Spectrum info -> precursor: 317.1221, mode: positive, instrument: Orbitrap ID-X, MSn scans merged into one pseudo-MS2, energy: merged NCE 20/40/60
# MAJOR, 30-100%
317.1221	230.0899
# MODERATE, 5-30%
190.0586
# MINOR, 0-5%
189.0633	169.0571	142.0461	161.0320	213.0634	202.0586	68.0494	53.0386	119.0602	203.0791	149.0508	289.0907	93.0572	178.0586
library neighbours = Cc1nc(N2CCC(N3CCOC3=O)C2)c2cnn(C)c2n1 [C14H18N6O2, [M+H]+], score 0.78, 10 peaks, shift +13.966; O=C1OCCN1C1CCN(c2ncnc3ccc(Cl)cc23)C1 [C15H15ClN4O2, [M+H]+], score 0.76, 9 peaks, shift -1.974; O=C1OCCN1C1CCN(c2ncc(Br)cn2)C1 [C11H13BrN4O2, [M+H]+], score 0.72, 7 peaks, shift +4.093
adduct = [M+H]+
neutral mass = 316.1147
candidate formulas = C13H15F3N4O2 (+0.4 ppm), C14H19F2N2O2P (-1.3 ppm), C11H20N6OS2 (+2.6 ppm), C16H14F2N4O (+4.0 ppm); 28 CHNOPSFCl formulas within 5 ppm
formula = C13H15F3N4O2
precursor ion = C13H16F3N4O2+
groups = carbamate; pyrrolidine; pyrimidine; trifluoromethyl
smiles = c1(N2CCC(N3CCOC3=O)C2)cc(C(F)(F)F)nc(C)n1
